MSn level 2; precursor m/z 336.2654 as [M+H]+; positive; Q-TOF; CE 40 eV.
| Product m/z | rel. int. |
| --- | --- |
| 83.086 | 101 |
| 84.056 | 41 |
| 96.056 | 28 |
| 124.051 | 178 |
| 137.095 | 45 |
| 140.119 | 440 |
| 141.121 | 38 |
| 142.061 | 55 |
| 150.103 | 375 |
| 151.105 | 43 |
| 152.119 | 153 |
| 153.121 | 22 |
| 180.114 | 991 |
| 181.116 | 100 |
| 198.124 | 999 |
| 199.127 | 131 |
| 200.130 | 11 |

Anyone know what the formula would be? C19H33N3O2. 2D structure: CC(C)(C)c1cc(NC(=O)COC2CCCCC2)n(C(C)(C)C)n1.
